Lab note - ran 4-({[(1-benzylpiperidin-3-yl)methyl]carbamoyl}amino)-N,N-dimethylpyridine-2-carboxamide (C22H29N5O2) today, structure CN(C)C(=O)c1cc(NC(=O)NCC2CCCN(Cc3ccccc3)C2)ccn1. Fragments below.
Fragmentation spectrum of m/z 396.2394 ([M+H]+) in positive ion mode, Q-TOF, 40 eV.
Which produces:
strong (>30%): 91.0546 [C7H7+] 166.0982 [C8H12N3O+] 192.0774 [C9H10N3O2+] 231.1499 [C14H19N2O+]
medium (5-30%): 93.0451 [C5H5N2+] 119.0243 [C6H3N2O+] 121.0401 [C6H5N2O+] 147.0194 [C7H3N2O2+] 175.0870 [C10H11N2O+] 188.1436 [C13H18N+] 205.1707 [C13H21N2+]
weak (<5%): 139.0868 [C7H11N2O+]
CCS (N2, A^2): 187.8
